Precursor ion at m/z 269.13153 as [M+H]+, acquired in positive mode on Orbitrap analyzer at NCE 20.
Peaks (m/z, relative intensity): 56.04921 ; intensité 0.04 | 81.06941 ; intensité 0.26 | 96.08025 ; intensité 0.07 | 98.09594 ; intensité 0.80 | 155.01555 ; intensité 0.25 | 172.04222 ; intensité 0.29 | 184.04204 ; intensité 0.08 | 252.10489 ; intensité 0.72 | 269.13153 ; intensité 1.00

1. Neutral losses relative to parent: H3N (ammonia) to 252.10489
2. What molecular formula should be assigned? C13H20N2O2S
3. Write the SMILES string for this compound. Cc1ccc(S(=O)(=O)NC2CCCCC2N)cc1
